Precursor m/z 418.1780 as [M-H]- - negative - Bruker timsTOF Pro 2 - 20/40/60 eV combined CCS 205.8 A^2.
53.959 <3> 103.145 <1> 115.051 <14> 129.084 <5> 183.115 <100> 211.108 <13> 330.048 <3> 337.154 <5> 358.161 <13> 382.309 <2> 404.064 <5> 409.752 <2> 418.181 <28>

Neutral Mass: 419.1856
Candidate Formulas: C21H26FN3O5 (-0.9 ppm), C12H29N5O11 (-2.6 ppm), C16H30Cl2F3N5 (+5.3 ppm); 126 CHNOPSFCl formulas within 10 ppm
Formula: C21H26FN3O5
Smiles: COC(=O)C(O)C1CCN(C(=O)C(Cc2c[nH]c3cc(F)ccc23)NC(C)=O)CC1
